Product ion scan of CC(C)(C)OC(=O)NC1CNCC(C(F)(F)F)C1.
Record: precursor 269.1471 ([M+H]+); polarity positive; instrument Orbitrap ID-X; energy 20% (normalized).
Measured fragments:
152.0680 36 C6H9F3N+
169.0946 30 C6H12F3N2+
213.0845 100 C7H12F3N2O2+
